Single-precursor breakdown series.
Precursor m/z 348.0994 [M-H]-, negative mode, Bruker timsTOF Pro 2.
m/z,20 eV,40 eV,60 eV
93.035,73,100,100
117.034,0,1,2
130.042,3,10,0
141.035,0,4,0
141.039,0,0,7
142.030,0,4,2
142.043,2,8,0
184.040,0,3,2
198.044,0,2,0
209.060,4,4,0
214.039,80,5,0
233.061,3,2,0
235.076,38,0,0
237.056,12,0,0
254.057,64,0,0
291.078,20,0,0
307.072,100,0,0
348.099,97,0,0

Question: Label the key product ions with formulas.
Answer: 254.057 C13H8N3O3-; 235.076 C16H11O2-; 93.035 C6H5O-
Question: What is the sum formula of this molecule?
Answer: C19H15N3O4
Question: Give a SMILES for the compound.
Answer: Cc1nonc1NC(=O)c1oc2ccccc2c1COc1ccccc1
Question: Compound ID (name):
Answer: N-(4-methyl-1,2,5-oxadiazol-3-yl)-3-(phenoxymethyl)-1-benzofuran-2-carboxamide
